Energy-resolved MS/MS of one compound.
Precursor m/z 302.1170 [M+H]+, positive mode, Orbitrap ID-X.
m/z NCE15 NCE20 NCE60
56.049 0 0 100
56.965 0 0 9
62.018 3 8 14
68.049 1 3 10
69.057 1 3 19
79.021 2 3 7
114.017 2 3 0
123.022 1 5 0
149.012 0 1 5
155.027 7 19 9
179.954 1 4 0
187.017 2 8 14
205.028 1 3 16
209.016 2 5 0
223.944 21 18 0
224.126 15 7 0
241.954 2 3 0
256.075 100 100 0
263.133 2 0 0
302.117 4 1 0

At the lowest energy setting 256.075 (C10H14N3O3S+) is the base peak; at the highest, 56.049 (C3H6N+) is.
Question: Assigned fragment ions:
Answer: 256.075 C10H14N3O3S+, 205.028 C6H9N2O4S+, 187.017 C6H7N2O3S+, 69.057 C4H7N+, 68.049 C4H6N+, 56.049 C3H6N+
Question: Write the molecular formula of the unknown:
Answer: C12H19N3O4S
Question: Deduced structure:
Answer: CCOC(=O)c1c(S(=O)(=O)N2CCCC2)nn(C)c1C
